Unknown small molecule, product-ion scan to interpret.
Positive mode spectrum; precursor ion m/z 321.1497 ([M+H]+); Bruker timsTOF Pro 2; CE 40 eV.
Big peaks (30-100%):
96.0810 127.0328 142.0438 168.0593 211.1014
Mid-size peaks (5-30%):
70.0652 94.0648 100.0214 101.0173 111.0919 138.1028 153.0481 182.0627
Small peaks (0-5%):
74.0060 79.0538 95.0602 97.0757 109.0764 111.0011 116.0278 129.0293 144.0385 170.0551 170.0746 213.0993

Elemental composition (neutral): C14H20N6OS. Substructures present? tertiary amine; aniline nitrogen; piperazine. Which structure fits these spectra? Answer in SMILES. Cc1nsc(N2CCN(C(C)c3nc(C4CC4)no3)CC2)n1. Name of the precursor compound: 1-[1-(3-cyclopropyl-1,2,4-oxadiazol-5-yl)ethyl]-4-(3-methyl-1,2,4-thiadiazol-5-yl)piperazine.
